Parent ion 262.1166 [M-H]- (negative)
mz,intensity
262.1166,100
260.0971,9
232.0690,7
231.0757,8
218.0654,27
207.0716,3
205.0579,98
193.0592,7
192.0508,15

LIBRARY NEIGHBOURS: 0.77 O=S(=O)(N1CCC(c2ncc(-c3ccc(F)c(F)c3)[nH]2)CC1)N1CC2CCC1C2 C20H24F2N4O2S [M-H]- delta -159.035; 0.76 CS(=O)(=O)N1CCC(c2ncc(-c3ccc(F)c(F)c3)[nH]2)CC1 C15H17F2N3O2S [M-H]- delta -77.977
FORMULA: C14H15F2N3
PRECURSOR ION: C14H14F2N3-
SMILES: Fc1ccc(-c2cnc(C3CCNCC3)[nH]2)cc1F
INSTRUMENT: Bruker timsTOF Pro 2
COLLISION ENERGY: 40 eV
CCS: 173.4
